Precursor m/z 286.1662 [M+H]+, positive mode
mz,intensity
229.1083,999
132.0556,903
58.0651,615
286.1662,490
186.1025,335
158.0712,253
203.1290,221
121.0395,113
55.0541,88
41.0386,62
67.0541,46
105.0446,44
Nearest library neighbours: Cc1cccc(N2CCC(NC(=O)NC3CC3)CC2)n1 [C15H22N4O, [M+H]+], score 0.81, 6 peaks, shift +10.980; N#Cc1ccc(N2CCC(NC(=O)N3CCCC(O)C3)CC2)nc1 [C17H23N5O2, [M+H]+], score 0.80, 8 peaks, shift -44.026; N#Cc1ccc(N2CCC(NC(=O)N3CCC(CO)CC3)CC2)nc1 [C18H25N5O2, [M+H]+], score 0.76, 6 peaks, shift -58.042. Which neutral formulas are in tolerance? C15H19N5O (-0.1 ppm), C11H24FNO6 (+0.6 ppm), C7H21ClFN9 (-1.1 ppm), C15H27NS2 (+1.5 ppm), C10H19F4N5 (+4.4 ppm); 7 CHNOPSFCl formulas within 5 ppm. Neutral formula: C15H19N5O. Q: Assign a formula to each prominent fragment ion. 229.1083 C12H13N4O+; 186.1025 C11H12N3+; 158.0712 C9H8N3+; 132.0556 C7H6N3+; 58.0651 C3H8N+. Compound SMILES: N#Cc1ccc(N2CCC(NC(=O)NC3CC3)CC2)nc1. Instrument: Orbitrap ID-X. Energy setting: NCE 15/20/60 merged.
